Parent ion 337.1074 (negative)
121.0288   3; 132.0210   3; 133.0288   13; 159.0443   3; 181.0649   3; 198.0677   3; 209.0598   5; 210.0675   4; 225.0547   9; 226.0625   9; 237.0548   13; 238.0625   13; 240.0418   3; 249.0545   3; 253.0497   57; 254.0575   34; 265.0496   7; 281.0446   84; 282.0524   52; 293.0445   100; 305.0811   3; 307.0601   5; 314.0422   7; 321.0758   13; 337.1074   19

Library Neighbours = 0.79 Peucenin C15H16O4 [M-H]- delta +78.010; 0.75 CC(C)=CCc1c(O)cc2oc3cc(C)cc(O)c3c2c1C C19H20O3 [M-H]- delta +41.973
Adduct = [M-H]-
Neutral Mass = 338.1154
Candidate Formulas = C14H11FN10 (-1.6 ppm), C15H18F4O4 (+1.6 ppm), C15H27ClO2S2 (+1.7 ppm), C20H18O5 (-2.2 ppm), C11H12F2N10O (-5.0 ppm); 40 CHNOPSFCl formulas within 5 ppm
Formula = C20H18O5
Fragments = 321.0758 C19H13O5-; 282.0524 C16H10O5-; 281.0446 C16H9O5-; 254.0575 C15H10O4-; 253.0497 C15H9O4-; 238.0625 C15H10O3-; 237.0548 C15H9O3-; 133.0288 C8H5O2-
Class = Phenylpropanoids and polyketides > Isoflavonoids
Groups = phenol, benzene ring, prenyl
Name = Wighteone
Smiles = CC(C)=CCc1c(O)cc2occ(-c3ccc(O)cc3)c(=O)c2c1O
Main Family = Fabaceae
Instrument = Orbitrap ID-X
Collision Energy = NCE 60%
